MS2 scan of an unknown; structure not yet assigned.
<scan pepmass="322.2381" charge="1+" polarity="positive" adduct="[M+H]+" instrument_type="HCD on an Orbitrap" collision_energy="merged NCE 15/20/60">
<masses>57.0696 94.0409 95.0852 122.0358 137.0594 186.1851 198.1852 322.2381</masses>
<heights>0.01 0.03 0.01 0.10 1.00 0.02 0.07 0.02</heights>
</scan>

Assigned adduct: [M+H]+. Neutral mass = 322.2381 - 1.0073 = 321.2308 Da.
Exam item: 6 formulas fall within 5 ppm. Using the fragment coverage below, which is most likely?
C12H31N7OS -0.8 ppm, 89%
C19H31NO3 +1.3 ppm, 100%
C14H32ClN5O +4.0 ppm, 96%
C13H32N5O2P +4.6 ppm, 20%
Note: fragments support C19H31NO3 best. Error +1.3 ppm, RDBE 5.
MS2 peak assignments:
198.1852 C12H24NO+, loss of C7H8O2
137.0594 C8H9O2+, loss of C11H23NO
122.0358 C7H6O2+, loss of C12H26NO
94.0409 C6H6O+, loss of C13H26NO2
Give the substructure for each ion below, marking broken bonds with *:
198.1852 *CNC(=O)CCCCCCCC(C)C
137.0594 *Cc1ccc(O)c(OC)c1
122.0358 *c1ccc(O)c(OC)c1
94.0409 *c1ccc(O)c(*)c1
Top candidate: homodihydrocapsaicin, C19H31NO3, SMILES COc1cc(CNC(=O)CCCCCCCC(C)C)ccc1O
What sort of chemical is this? Benzenoids / Phenols
Reported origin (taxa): Capsicum annuum
